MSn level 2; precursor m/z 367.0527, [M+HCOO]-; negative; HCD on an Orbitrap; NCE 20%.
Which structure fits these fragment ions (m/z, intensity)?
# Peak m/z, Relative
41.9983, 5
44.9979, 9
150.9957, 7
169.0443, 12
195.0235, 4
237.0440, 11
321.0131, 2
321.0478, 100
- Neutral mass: 322.0543
- Can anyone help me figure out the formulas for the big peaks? 321.0478 C15H14ClN2O2S-; 237.0440 C11H10ClN2O2-; 195.0235 C8H7N2O2S-; 169.0443 C7H9N2OS-; 150.9957 C8H4ClO-; 41.9983 CNO-
- Fragment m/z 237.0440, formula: C11H10ClN2O2-
- Formula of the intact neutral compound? C15H15ClN2O2S
- Compound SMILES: O=C(Cc1ccc(Cl)cc1)NCCNC(=O)c1cccs1
